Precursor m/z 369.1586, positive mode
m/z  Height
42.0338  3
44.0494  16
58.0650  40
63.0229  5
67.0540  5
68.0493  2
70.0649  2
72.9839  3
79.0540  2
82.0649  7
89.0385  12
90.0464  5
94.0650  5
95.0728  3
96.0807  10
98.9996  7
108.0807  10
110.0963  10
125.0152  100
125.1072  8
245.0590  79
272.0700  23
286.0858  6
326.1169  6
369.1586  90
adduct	[M+H]+
formula	C19H21ClN6
fragments	272.0700 C13H11ClN5+; 245.0590 C12H10ClN4+; 125.0152 C7H6Cl+; 110.0963 C7H12N+; 96.0807 C6H10N+; 89.0385 C7H5+; 58.0650 C3H8N+; 44.0494 C2H6N+
diagnostic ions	125.0152 = chlorobenzyl
rdbe	12
smiles	CN1CC2CN(c3ncnc4c3cnn4Cc3cccc(Cl)c3)CC2C1
instrument	Orbitrap ID-X, MSn scans merged into one pseudo-MS2
collision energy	NCE 20/40/45/60 merged
